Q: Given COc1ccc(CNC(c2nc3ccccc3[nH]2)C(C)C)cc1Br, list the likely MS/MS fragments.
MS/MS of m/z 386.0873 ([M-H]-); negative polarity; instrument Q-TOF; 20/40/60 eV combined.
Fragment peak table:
78.9187   21.6 "Br-"
117.0462   12.8 "C7H5N2-"
130.0535   12.2 "C8H6N2-"
157.0773   28.4 "C10H9N2-"
173.1085   22.0 "C11H13N2-"
197.9560   14.5 "C7H5BrNO-"
276.1507   6.9 "C18H18N3-"
386.0879   100.0 "C19H21BrN3O-"
CCS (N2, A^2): 189.8
